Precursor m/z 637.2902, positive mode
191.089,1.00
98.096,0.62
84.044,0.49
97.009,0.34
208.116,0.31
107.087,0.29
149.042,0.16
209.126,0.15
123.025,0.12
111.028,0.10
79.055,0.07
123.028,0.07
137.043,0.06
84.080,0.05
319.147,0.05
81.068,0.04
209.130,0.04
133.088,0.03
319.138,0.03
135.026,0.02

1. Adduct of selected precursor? [2M+H]+
2. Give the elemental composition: C17H22N2O2S
3. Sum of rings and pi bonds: 8
4. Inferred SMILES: O=C1CCC(C(=O)N2CCCCCC2C=Cc2cccs2)N1
5. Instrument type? Bruker timsTOF Pro 2
6. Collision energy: 60 eV
7. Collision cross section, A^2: 239.7
